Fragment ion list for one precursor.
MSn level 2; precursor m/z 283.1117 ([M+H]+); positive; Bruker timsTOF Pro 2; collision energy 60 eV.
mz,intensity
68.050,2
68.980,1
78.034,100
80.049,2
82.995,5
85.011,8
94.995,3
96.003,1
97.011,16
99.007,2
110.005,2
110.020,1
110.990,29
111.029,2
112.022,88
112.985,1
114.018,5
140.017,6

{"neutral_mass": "282.1038", "precursor_ion": "C13H19N2O3S+", "fragments": "140.017 C6H6NOS+; 112.022 C5H6NS+; 110.990 C5H3OS+; 97.011 C5H5S+; 94.995 C5H3S+; 85.011 C4H5S+; 82.995 C4H3S+; 78.034 C5H4N+", "formula": "C13H18N2O3S", "rdbe": "6", "groups": "amide, thiophene", "smiles": "CC(=O)NCc1ccc(C(=O)NC2CCCOC2)s1", "name": "5-(acetamidomethyl)-N-(oxan-3-yl)thiophene-2-carboxamide"}
